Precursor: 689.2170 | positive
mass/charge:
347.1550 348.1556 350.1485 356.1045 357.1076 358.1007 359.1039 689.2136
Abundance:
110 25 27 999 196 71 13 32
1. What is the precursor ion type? [2M+Na]+
2. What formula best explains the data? C16H19N3O3S
3. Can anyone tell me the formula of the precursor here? C32H38N6NaO6S2+
4. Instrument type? Bruker timsTOF Pro 2
5. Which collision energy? 20 eV
6. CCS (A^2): 258.9
